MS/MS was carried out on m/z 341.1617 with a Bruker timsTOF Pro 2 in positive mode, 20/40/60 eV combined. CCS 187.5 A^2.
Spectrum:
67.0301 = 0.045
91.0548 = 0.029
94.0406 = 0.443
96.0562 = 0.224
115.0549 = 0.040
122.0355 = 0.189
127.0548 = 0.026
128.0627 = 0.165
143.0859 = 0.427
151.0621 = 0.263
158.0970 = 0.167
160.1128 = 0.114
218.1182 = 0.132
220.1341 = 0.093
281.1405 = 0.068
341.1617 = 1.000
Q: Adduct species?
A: [M+H]+
Q: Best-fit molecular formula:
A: C18H20N4O3
Q: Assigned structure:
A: Nc1nccnc1C(=O)N1CCC(C(=O)OC)(c2ccccc2)CC1
